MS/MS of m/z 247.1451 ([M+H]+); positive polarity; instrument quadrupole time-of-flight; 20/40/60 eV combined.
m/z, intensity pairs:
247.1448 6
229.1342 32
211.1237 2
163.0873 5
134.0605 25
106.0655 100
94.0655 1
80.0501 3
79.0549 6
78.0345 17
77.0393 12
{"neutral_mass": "246.1368", "precursor_ion": "C14H19N2O2+", "formula": "C14H18N2O2", "rdbe": "7", "smiles": "CCc1cccnc1C(=O)N1CC(O)C2(CC2)C1", "name": "5-(3-ethylpyridine-2-carbonyl)-5-azaspiro[2.4]heptan-7-ol"}
